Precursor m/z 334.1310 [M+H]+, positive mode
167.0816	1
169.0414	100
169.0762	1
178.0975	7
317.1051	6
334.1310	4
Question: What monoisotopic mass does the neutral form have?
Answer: 333.1244
Question: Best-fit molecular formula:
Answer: C17H20ClN3O2
Question: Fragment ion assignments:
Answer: 317.1051 C17H18ClN2O2+; 178.0975 C9H12N3O+; 169.0414 C9H10ClO+
Question: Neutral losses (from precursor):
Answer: H3N (ammonia) to 317.1051
Question: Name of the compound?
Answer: N-[(4-chloro-2-ethoxyphenyl)methyl]-5-cyclopropyl-1-methyl-1H-pyrazole-3-carboxamide
Question: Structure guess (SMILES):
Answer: CCOc1cc(Cl)ccc1CNC(=O)c1cc(C2CC2)n(C)n1
Question: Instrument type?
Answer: Orbitrap ID-X
Question: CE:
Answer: NCE 15
